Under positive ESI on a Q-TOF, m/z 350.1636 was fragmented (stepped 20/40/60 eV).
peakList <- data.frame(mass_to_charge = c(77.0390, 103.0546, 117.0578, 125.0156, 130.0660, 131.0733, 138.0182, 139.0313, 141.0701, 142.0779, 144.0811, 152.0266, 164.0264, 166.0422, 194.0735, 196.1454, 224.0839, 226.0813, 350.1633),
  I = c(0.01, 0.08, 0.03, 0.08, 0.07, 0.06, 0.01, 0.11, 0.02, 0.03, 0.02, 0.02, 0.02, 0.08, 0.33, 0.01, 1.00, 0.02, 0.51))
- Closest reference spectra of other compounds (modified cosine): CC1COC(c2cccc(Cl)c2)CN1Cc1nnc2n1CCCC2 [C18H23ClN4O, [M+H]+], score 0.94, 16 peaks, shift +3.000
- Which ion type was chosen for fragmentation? [M+H]+
- Determine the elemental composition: C18H24ClN3O2
- Ion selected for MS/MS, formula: C18H25ClN3O2+
- Degrees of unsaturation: 8
- Resolved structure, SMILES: CC1COC(c2cccc(Cl)c2)CN1CCC(=O)N(C)CCC#N
